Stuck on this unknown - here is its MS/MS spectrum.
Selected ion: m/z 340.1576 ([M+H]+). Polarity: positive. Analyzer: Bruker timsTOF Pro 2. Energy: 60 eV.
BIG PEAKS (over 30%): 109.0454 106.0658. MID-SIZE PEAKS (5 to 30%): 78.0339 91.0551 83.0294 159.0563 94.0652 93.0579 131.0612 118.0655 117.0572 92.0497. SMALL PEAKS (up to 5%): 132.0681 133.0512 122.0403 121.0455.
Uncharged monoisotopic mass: 339.1495
Ion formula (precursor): C18H19FN5O+
Major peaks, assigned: 133.0512 C6H5N4+; 118.0655 C8H8N+; 109.0454 C7H6F+; 94.0652 C6H8N+; 92.0497 C6H6N+; 78.0339 C5H4N+
What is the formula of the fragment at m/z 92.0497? C6H6N+
From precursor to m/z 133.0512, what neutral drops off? C12H14FNO
Structurally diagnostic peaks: 109.0454 = fluorobenzyl
What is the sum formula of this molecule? C18H18FN5O
Anyone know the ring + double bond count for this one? 12
What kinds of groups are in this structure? amide; benzene ring; pyridine; aryl fluoride
Structure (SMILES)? C(c1cccc(F)c1)n1cc(C(=O)N(C)CCc2ccccn2)nn1
